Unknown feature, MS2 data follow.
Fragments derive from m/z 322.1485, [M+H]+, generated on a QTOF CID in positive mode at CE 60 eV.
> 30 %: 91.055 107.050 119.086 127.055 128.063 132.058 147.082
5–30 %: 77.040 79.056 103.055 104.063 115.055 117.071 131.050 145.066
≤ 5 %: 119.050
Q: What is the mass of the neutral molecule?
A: 321.1399
Q: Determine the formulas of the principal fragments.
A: 147.082 C10H11O+; 128.063 C10H8+; 119.086 C9H11+; 107.050 C7H7O+; 91.055 C7H7+
Q: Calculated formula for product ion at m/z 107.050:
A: C7H7O+
Q: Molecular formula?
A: C17H23NO3S
Q: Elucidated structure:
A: O=S1(=O)CCC(N(CCc2ccc3c(c2)CCO3)C2CC2)C1
